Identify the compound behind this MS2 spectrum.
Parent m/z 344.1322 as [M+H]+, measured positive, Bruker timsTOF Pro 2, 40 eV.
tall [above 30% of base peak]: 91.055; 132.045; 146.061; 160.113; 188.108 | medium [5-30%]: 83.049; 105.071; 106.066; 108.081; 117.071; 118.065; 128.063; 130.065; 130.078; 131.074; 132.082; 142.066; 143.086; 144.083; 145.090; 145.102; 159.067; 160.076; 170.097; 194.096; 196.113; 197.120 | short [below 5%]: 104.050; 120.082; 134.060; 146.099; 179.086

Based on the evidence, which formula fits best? C19H21NO3S
Functional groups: amide; benzene ring
Top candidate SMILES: c1cc(CS(=O)(=O)Cc2ccccc2)cc(NC(=O)C2CC2C)c1
